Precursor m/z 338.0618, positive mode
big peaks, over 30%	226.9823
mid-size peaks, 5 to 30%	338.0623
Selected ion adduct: [M+H]+
How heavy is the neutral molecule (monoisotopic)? 337.0538
Composition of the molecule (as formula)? C13H16BrN5O
Propose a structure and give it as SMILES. CN(C)c1ncc(Br)cc1C(=O)N(C)c1cnn(C)c1
MS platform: Bruker timsTOF Pro 2
Collision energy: 20 eV
CCS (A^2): 166.2
